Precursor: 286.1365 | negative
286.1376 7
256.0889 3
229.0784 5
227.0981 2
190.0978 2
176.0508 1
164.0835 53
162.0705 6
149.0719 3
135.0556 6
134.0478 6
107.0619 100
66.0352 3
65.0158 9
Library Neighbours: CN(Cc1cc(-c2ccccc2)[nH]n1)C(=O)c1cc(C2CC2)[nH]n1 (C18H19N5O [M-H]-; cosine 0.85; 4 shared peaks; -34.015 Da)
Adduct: [M-H]-
Formula: C16H18FN3O
Precursor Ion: C16H17FN3O-
Name: 5-cyclopropyl-N-[1-(4-fluorophenyl)ethyl]-N-methyl-1H-pyrazole-3-carboxamide
Smiles: [nH]1nc(C(=O)N(C)C(C)c2ccc(F)cc2)cc1C1CC1
Instrument: Bruker timsTOF Pro 2
Collision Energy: 40 eV
Ccs: 173.8
